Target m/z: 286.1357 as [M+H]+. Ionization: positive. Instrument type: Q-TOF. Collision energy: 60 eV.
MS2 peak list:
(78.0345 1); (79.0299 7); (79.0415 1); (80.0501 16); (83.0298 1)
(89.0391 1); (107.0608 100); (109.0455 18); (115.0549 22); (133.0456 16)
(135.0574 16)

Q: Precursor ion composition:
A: C16H17FN3O+
Q: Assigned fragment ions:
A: 135.0574 C7H7N2O+; 133.0456 C9H6F+; 109.0455 C7H6F+; 107.0608 C6H7N2+
Q: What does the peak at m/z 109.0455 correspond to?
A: C7H6F+
Q: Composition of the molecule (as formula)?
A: C16H16FN3O
Q: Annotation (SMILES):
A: C(Cc1ccncn1)C(=O)N1CCC1c1ccccc1F
